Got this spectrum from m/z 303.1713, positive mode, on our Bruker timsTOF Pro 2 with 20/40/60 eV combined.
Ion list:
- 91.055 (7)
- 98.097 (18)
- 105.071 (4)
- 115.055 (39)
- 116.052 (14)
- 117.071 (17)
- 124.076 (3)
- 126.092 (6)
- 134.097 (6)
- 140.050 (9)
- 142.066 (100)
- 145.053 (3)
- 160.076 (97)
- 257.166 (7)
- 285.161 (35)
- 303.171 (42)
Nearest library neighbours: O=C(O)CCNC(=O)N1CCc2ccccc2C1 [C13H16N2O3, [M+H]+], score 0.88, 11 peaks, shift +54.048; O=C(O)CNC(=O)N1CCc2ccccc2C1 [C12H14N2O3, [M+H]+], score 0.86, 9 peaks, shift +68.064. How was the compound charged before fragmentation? [M+H]+. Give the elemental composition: C17H22N2O3. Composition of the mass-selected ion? C17H23N2O3+. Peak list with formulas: 285.161 C17H21N2O2+, 160.076 C10H10NO+, 142.066 C10H8N+, 140.050 C10H6N+, 117.071 C9H9+, 115.055 C9H7+, 98.097 C6H12N+, 91.055 C7H7+. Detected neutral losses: H2O (water) to 285.161. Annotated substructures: carboxylic acid, urea, benzene ring, piperidine. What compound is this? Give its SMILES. CC1(C(=O)O)CCCN(C(=O)N2CCc3ccccc3C2)C1.
